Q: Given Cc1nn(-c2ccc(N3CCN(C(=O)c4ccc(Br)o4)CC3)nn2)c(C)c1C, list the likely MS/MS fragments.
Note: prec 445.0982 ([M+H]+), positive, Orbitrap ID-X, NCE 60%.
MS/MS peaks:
Large, above 30% of base peak at m/z 172.923 [C5H2BrO2+].
Medium, 5-30% at m/z 111.092 [C6H11N2+], 215.966 [C7H7BrNO2+], 230.140 [C12H16N5+], 241.981 [C9H9BrNO2+].
Small, below 5% at m/z 70.065 [C4H8N+], 116.933 [C3H2Br+], 148.087 [C8H10N3+], 228.124 [C12H14N5+].
